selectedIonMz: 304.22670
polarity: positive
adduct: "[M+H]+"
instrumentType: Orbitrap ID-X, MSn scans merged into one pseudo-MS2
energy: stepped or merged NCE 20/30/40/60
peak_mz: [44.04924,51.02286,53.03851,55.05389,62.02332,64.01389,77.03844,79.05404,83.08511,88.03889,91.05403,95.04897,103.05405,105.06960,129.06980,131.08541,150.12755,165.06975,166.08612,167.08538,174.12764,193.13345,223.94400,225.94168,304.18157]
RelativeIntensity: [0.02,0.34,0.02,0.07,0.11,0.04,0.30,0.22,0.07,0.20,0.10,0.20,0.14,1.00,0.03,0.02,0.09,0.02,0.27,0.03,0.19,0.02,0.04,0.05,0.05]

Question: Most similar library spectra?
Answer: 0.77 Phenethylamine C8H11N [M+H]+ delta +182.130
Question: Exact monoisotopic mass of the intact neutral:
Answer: 303.2198
Question: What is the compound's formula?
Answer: C19H29NO2
Question: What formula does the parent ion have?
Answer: C19H30NO2+
Question: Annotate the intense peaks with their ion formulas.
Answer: 105.06960 C8H9+, 77.03844 C6H5+, 51.02286 C4H3+
Question: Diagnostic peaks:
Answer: 91.05403 = benzyl/tropylium; 77.03844 = phenyl
Question: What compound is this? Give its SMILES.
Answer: CC1CCC(C(C)C)C(OC(=O)NC(C)c2ccccc2)C1
